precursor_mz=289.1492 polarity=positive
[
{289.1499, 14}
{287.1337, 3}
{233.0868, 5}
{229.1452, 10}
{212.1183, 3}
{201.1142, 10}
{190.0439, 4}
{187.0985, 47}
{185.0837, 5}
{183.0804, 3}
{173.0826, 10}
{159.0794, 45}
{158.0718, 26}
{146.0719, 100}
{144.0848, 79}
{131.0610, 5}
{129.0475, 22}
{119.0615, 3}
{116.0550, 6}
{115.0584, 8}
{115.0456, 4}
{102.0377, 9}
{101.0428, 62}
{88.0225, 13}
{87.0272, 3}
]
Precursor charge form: [M+H]+
What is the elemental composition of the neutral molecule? C15H20N4S
Proposed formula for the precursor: C15H21N4S+
Connectivity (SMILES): CCC1CN(Cc2nc(N)c3ccccc3n2)CCS1
Instrument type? Bruker timsTOF Pro 2
Energy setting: 40 eV
CCS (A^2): 168.5
